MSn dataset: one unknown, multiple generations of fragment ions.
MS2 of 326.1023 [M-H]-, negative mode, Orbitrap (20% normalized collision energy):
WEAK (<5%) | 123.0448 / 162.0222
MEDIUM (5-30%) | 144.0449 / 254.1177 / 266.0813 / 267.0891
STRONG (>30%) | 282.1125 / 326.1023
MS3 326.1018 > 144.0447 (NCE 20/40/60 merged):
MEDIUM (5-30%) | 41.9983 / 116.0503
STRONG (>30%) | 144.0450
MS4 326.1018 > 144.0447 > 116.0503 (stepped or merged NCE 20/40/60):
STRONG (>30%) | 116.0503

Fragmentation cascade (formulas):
C18H16NO5- -(C9H10O4)-> C9H6NO- -(CO)-> C8H6N-
Question: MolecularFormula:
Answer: C18H17NO5
Question: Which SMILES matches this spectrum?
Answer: COc1ccc(C=CC(=O)Nc2ccccc2C(=O)O)cc1OC
Question: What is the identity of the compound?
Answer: tranilast
